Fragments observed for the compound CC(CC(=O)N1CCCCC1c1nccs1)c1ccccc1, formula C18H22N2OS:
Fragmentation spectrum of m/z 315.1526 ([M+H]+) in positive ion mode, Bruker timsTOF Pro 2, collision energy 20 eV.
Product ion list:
<masses>84.082 86.007 105.071 169.080 230.155 315.154</masses>
<heights>32 8 7 100 3 34</heights>
